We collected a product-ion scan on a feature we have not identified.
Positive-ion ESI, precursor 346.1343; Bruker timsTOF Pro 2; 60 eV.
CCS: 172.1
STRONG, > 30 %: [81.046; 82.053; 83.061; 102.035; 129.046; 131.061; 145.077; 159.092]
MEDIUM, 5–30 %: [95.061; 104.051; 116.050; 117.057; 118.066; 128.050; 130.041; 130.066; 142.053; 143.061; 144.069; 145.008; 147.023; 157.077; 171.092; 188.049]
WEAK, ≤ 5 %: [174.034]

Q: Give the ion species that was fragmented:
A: [M+H]+
Q: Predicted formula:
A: C16H19N5O2S
Q: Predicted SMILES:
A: Cn1cnc(S(=O)(=O)N2CCCN(c3ccc(C#N)cc3)CC2)c1
